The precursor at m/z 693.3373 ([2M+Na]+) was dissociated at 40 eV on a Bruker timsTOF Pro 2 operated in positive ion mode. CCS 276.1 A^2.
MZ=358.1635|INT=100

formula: C19H21N5O
fragments: 358.1635 C19H21N5NaO+
